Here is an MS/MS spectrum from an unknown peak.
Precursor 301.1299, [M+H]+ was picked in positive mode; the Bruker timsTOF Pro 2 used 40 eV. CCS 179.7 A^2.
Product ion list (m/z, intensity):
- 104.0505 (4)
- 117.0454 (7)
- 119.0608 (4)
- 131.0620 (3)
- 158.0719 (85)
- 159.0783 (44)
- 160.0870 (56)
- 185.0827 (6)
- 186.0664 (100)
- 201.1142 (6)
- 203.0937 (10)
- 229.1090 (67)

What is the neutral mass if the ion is [M+H]+? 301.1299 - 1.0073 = 300.1226 Da.
Accurate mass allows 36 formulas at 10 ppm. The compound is C15H16N4O3 (+1.3 ppm, 10 rings plus double bonds).
Here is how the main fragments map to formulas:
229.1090 C12H13N4O+, loss of C3H4O2
203.0937 C10H11N4O+, loss of C5H6O2
186.0664 C10H8N3O+, loss of C5H9NO2
160.0870 C9H10N3+, loss of C6H7NO3
158.0719 C9H8N3+, loss of C6H9NO3
Identification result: (1s,3s)-3-[4-(5-methyl-4H-1,2,4-triazol-3-yl)benzamido]cyclobutane-1-carboxylic acid (C15H16N4O3) with SMILES Cc1nnc(-c2ccc(C(=O)NC3CC(C(=O)O)C3)cc2)[nH]1.
